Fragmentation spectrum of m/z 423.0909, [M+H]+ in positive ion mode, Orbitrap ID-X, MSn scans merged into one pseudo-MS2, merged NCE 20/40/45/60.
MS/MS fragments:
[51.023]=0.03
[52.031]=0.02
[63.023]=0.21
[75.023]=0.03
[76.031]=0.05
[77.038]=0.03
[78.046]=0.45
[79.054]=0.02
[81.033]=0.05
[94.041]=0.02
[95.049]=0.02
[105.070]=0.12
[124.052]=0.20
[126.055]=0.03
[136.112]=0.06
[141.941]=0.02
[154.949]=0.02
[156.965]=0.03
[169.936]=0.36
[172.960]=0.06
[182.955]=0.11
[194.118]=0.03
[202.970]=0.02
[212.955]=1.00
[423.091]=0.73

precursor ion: C19H24BrN2O4+
formula: C19H23BrN2O4
rdbe: 9
smiles: COc1ccc(Br)c(C(=O)N2C3CCC2CC2(C3)CN(C)C(=O)CO2)c1
